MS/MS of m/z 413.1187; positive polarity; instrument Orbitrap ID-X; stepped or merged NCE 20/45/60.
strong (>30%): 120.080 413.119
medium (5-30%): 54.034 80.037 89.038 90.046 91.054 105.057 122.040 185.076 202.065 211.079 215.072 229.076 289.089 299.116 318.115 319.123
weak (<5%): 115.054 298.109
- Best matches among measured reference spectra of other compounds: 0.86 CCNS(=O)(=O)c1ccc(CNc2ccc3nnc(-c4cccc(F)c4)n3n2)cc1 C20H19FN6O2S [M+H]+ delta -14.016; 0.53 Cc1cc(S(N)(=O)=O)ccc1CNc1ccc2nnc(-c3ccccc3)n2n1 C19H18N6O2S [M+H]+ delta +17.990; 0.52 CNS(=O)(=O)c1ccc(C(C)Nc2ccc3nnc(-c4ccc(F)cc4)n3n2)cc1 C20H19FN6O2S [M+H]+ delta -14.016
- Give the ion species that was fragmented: [M+H]+
- Neutral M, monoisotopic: 412.1118
- Possible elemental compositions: C10H21Cl2F3N8O2 (-0.6 ppm), C19H17FN6O2S (-0.8 ppm), C18H22Cl2F4N2 (+4.4 ppm); 115 CHNOPSFCl formulas within 5 ppm
- What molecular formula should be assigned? C19H17FN6O2S
- Give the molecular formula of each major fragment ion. 319.123 C18H14FN5+; 318.115 C18H13FN5+; 215.072 C11H8FN4+; 91.054 C7H7+; 89.038 C7H5+
- Unsaturation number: 14
- Proposed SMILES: CNS(=O)(=O)c1ccc(CNc2ccc3nnc(-c4ccccc4F)n3n2)cc1
